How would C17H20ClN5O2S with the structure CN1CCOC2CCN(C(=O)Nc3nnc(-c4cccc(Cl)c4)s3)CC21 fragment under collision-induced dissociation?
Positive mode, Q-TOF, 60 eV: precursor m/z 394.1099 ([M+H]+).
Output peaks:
69.008|33(C2HN2O+) 82.065|32(C5H8N+) 84.081|41(C5H10N+) 88.076|62(C4H10NO+) 126.092|30(C7H12NO+) 128.107|85(C7H14NO+) 137.003|51 138.011|100 157.134|58(C8H17N2O+) 194.978|24(C8H4ClN2S+) 237.984|58(C9H5ClN3OS+)
